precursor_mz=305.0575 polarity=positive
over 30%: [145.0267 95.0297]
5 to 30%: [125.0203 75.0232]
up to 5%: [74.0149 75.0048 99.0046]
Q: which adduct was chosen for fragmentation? [M+H-CH3OH]+
Neutral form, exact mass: 336.0755
Molecular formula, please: C13H15F3N2O3S
Assigned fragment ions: 145.0267 C7H4F3+; 75.0232 C6H3+
Any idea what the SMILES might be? COCCN(CCC#N)S(=O)(=O)c1cccc(C(F)(F)F)c1
Best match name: N-(2-cyanoethyl)-N-(2-methoxyethyl)-3-(trifluoromethyl)benzene-1-sulfonamide
MS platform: Bruker timsTOF Pro 2
Energy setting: 60 eV
Collision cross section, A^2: 158.9
